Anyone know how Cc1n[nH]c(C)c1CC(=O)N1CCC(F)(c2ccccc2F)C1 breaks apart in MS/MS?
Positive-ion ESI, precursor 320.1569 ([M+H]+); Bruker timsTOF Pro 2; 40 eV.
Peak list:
109.076 100 C6H9N2+
135.061 3
137.071 7 C7H9N2O+
164.087 37 C10H11FN+
300.152 7 C17H19FN3O+
320.157 3 C17H20F2N3O+
CCS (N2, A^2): 182.9
